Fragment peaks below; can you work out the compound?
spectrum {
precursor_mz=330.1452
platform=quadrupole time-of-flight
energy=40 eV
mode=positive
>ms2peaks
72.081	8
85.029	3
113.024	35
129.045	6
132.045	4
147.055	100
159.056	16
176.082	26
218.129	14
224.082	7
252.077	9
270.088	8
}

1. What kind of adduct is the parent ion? [M+H]+
2. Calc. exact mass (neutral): 329.1376
3. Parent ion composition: C17H20N3O4+
4. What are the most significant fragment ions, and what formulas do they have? 218.129 C12H16N3O+; 176.082 C9H10N3O+; 159.056 C9H7N2O+; 147.055 C8H7N2O+; 113.024 C5H5O3+
5. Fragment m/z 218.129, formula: C12H16N3O+
6. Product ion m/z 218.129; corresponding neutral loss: C5H4O3
7. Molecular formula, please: C17H19N3O4
8. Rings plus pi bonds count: 10
9. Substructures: carboxylic acid, amide, benzene ring, pyrimidine
10. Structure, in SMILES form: c1ccc2c(=O)[nH]c(CN(C(=O)C3CC3C(=O)O)C(C)C)nc2c1
